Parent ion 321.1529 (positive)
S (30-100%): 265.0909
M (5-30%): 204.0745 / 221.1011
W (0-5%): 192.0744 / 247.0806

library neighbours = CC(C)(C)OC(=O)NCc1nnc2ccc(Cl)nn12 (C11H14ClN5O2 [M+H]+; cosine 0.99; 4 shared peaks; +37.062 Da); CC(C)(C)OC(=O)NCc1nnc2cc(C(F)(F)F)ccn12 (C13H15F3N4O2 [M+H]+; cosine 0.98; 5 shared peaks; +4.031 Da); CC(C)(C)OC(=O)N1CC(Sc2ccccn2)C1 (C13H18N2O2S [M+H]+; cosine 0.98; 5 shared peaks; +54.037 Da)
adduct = [M+H]+
candidate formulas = C11H24N6OS2 (+1.0 ppm), C13H19F3N4O2 (-1.2 ppm), C8H20ClF3N8 (+1.5 ppm), C18H24O3S (+3.1 ppm), C16H21FN4S (-4.6 ppm); 17 CHNOPSFCl formulas within 5 ppm
formula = C13H19F3N4O2
fragments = 265.0909 C9H12F3N4O2+; 221.1011 C8H12F3N4+; 204.0745 C8H9F3N3+
smiles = CC(C)(C)OC(=O)NCc1nnc2n1CC(C(F)(F)F)CC2
instrument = Orbitrap ID-X
collision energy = NCE 30%
